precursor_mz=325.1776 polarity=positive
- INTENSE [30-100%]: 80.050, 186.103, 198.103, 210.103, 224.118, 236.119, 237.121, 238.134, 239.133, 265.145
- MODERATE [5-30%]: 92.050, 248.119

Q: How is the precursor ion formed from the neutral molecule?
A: [M+H]+
Q: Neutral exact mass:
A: 324.1699
Q: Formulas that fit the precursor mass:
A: C15H29ClO5 (-0.1 ppm), C17H20N6O (+1.4 ppm), C15H25N4O2P (-3.7 ppm), C12H20F4N6 (+5.4 ppm), C12H26FN4O3P (-7.2 ppm); 35 CHNOPSFCl formulas within 10 ppm
Q: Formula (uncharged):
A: C17H20N6O
Q: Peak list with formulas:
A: 238.134 C15H16N3+, 236.119 C15H14N3+, 224.118 C14H14N3+, 210.103 C13H12N3+, 198.103 C12H12N3+, 186.103 C11H12N3+, 80.050 C5H6N+
Q: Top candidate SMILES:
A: COC1CN(c2nc3c(cc2C#N)CCCC3)CC1c1c[nH]nn1
Q: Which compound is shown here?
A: 2-[(3S,4S)-3-methoxy-4-(1H-1,2,3-triazol-4-yl)pyrrolidin-1-yl]-5,6,7,8-tetrahydroquinoline-3-carbonitrile
Q: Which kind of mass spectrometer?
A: Bruker timsTOF Pro 2
Q: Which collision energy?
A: 40 eV
Q: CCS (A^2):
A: 176.9
